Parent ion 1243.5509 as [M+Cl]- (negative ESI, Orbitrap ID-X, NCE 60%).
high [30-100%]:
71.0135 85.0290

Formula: C57H92O27
Np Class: Terpenoids > Triterpenoids
Groups: ester; alcohol; glycoside
Name: Butyroside A
Smiles: CC1OC(OC2C(OC(=O)C34CCC(C)(C)CC3C3=CCC5C6(C)CC(O)C(OC7OC(CO)C(O)C(O)C7O)C(C)(CO)C6C(O)CC5(C)C3(C)CC4)OCC(O)C2O)C(O)C(O)C1OC1OCC(O)C(OC2OCC(O)(CO)C2O)C1O
